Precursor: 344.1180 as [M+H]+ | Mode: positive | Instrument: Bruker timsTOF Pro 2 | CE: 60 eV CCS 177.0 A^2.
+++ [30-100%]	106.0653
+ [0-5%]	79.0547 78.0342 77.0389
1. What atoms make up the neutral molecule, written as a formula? C16H17N5O2S
2. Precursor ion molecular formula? C16H18N5O2S+
3. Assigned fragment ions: 106.0653 C7H8N+, 78.0342 C5H4N+, 77.0389 C6H5+
4. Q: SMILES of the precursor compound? c1cc(OC)cc(-n2nnnc2SCCc2ccncc2)c1OC
